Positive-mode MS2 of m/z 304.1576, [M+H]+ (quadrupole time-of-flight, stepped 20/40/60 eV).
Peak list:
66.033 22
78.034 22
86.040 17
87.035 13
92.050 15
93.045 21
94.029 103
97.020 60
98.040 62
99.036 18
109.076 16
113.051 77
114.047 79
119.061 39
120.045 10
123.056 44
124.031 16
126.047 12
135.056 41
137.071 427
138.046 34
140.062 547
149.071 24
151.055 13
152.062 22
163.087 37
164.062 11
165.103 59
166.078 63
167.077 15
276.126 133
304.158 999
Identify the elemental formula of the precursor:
C15H19FN5O+
Looking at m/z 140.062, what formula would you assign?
C6H7FN3+
Empirical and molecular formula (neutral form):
C15H18FN5O
rdbe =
9
What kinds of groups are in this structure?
aniline nitrogen; pyridine; piperazine; pyrimidine; aryl fluoride
Enter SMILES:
CCOc1cccc(N2CCN(c3ncc(F)cn3)CC2)n1
